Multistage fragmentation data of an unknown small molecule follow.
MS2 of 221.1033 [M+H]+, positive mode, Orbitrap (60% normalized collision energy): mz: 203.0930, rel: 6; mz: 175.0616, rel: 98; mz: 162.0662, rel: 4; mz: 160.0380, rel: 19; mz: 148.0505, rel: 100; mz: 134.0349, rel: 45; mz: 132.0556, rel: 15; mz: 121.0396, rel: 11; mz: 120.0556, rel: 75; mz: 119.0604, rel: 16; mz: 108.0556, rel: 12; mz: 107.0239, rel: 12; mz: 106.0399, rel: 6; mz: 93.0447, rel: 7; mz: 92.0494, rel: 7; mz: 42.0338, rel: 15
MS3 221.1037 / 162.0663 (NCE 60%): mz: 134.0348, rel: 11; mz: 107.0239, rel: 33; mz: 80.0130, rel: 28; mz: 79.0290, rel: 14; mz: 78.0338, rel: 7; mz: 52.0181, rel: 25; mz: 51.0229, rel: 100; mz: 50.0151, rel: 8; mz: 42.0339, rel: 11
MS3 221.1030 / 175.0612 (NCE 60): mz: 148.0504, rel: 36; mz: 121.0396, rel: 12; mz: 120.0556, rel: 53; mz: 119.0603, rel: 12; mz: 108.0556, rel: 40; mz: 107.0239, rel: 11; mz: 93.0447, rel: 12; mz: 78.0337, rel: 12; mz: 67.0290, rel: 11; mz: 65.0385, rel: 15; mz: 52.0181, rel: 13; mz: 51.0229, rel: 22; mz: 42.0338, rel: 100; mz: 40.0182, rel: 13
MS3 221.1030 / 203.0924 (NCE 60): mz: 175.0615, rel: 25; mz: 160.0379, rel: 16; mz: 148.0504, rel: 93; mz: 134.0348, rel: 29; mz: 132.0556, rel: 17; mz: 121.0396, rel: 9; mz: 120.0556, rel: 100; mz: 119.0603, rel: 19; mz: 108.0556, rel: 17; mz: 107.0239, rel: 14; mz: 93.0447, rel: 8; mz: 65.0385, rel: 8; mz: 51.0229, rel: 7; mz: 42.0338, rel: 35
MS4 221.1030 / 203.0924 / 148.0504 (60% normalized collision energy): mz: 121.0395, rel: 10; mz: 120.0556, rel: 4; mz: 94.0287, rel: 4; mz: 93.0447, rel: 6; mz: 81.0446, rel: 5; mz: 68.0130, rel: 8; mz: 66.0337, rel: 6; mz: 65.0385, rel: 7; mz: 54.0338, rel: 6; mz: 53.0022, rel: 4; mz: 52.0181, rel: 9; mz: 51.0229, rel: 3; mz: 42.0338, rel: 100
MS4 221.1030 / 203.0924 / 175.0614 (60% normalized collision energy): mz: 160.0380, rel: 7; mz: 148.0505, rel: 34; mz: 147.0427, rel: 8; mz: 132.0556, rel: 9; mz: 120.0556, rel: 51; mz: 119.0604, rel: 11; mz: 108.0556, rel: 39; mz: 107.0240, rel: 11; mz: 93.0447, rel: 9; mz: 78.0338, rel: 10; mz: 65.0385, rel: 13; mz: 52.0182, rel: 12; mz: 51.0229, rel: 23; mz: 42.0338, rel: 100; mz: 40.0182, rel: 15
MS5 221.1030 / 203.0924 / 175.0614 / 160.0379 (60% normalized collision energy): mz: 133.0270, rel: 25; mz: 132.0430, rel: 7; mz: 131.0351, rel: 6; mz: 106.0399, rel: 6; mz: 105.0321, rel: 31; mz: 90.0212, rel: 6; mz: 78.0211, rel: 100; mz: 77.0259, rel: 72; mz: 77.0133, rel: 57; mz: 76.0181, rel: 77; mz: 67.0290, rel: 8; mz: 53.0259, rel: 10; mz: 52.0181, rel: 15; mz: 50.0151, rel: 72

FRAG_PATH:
C10H13N4O2+, minus C2H6O gives C8H7N4O+
C10H13N4O2+, minus H2O gives C10H11N4O+, minus C3H5N gives C7H6N3O+
C10H13N4O2+, minus H2O gives C10H11N4O+, minus C2H4 gives C8H7N4O+, minus CH3 gives C7H4N4O+
Empirical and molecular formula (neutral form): C10H12N4O2. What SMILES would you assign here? CCn1cc(C(=O)O)c(-c2cnn(C)c2)n1.
